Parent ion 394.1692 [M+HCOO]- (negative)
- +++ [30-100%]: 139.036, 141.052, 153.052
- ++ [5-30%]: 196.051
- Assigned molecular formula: C17H21F2N5O
- Ion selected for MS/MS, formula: C18H22F2N5O3-
- Determine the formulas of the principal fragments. 153.052 C9H7F2-; 141.052 C8H7F2-; 139.036 C8H5F2-
- Please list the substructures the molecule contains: urea; benzene ring; pyrrolidine; aryl fluoride
- Elucidated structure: CC(CNC(=O)N1CCCC1c1nncn1C)c1ccc(F)c(F)c1
- MS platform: Bruker timsTOF Pro 2
- Collision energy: 60 eV
- Collision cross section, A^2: 189.7
